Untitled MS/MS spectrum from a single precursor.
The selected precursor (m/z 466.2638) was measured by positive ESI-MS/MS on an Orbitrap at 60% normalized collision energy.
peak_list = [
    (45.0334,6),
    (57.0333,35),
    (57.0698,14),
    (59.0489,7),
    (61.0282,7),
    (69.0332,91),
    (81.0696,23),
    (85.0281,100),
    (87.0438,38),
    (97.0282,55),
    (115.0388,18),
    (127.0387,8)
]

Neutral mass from [M+NH4]+: 466.2638 - 18.0338 = 448.2300 Da.
Candidate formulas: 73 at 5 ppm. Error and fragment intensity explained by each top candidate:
C20H31F3N4O4 +0.5 ppm, 100%
C18H28N10O4 +1.1 ppm, 100%
C21H36O10 -1.9 ppm, 100%
Candidate C21H36O10 preferred (-1.9 ppm, RDBE 4); candidates such as C18H28N10O4 achieve the same coverage only with more heteroatom kinds.
Which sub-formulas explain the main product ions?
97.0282 C5H5O2+, loss of C16H35NO8
87.0438 C4H7O2+, loss of C17H33NO8
85.0281 C4H5O2+, loss of C17H35NO8
69.0332 C4H5O+, loss of C17H35NO9
57.0333 C3H5O+, loss of C18H35NO9
In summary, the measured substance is CC1(C)C2CCC(COC3OC(COC4OCC(O)(CO)C4O)C(O)C(O)C3O)C1C2, of composition C21H36O10.
Compound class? Terpene glycosides
